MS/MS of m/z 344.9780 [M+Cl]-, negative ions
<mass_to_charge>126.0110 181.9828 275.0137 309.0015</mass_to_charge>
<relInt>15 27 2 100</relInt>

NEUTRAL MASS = 310.0098
FORMULA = C14H12Cl2N2S
FRAGMENTS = 309.0015 C14H11Cl2N2S-; 181.9828 C8H5ClNS-; 126.0110 C6H5ClN-
NEUTRAL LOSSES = ClH (hydrogen chloride) to 309.0015
SMILES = c1(CNC(=S)Nc2ccc(Cl)cc2)cccc(Cl)c1
INSTRUMENT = Orbitrap ID-X
COLLISION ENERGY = stepped or merged NCE 15/20/60
